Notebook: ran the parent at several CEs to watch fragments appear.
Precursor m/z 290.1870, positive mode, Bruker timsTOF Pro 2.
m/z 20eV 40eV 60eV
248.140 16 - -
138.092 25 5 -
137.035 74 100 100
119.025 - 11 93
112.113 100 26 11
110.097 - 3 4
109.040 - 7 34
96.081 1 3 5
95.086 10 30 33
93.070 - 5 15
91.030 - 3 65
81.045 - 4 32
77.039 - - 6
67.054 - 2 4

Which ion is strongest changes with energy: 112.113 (C7H14N+) at the low end, 137.035 (C6H5N2O2+) at the high end.
1. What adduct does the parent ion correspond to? [M+H]+
2. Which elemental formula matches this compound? C16H23N3O2
3. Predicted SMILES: CC(C)Oc1ncccc1NC(=O)N1CCCC2(CC2)C1
